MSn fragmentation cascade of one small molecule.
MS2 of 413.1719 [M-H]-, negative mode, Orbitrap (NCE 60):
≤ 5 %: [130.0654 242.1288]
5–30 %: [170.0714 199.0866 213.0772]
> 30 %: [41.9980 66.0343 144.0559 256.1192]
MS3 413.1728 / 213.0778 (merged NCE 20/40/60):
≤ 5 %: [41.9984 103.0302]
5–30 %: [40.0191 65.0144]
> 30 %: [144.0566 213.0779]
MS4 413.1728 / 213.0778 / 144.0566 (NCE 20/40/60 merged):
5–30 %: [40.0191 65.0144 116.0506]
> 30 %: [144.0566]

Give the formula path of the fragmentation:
C23H21N6O2-, minus C12H12N2O gives C11H9N4O-, minus C3H3NO gives C8H6N3-
1. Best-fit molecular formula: C23H22N6O2
2. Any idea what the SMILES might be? O=C(Cc1c[nH]c2ccccc12)N1CCN(C(=O)c2cc(-c3ccncc3)n[nH]2)CC1
3. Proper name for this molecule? 2-(1H-INDOL-3-YL)-1-{4-[5-(PYRIDIN-4-YL)-1H-PYRAZOLE-3-CARBONYL]PIPERAZIN-1-YL}ETHAN-1-ONE
